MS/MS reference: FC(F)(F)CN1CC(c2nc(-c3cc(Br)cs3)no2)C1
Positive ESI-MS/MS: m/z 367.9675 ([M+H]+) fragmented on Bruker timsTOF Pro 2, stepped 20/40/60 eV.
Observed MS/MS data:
Ion m/z;norm. int.
92.0315;38
112.0375;100
148.9059;4
166.0481;2
200.9125;19
214.9280;4
228.9074;9
256.9382;10
367.9690;33
CCS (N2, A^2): 178.0
